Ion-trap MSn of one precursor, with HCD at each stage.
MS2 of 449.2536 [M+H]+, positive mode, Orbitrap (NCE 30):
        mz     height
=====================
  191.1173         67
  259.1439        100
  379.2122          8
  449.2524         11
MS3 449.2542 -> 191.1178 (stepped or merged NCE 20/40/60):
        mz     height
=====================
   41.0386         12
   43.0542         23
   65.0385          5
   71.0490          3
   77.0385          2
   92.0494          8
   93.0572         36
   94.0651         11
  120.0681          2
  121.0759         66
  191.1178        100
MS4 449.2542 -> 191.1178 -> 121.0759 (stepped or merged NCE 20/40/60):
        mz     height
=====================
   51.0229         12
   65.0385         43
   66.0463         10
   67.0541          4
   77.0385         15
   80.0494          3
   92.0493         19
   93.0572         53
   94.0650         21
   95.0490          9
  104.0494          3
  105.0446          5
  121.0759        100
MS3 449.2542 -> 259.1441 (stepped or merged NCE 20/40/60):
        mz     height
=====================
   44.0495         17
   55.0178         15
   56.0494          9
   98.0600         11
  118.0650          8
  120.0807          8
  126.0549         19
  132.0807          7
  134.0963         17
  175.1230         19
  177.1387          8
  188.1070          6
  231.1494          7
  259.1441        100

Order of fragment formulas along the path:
C26H33N4O3+ -(C15H18N2O2)-> C11H15N2O+ -(C4H6O)-> C7H9N2+
C26H33N4O3+ -(C11H14N2O)-> C15H19N2O2+
Top-ranked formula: C26H32N4O3
What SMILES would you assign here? Cc1cccc(N2CCN(C(=O)C3CC(=O)N(c4cccc(NC(=O)C(C)C)c4)C3)CC2)c1
State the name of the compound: 2-METHYL-N-(3-{4-[4-(3-METHYLPHENYL)PIPERAZINE-1-CARBONYL]-2-OXOPYRROLIDIN-1-YL}PHENYL)PROPANAMIDE
